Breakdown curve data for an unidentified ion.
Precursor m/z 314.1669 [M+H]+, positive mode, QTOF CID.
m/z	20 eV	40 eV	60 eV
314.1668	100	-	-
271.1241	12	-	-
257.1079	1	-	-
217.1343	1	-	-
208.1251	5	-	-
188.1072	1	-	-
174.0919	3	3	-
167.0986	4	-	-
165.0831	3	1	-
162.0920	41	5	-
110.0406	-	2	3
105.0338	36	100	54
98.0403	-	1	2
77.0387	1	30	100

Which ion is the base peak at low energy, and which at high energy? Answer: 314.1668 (C18H21FN3O+) and 77.0387 (C6H5+), respectively.
Fragments	271.1241 C16H16FN2O+; 162.0920 C10H12NO+; 105.0338 C7H5O+; 77.0387 C6H5+
Formula	C18H20FN3O
Smiles	O=C(c1ccccc1)N1CCCN(Cc2ccncc2F)CC1
Name	1-benzoyl-4-[(3-fluoropyridin-4-yl)methyl]-1,4-diazepane
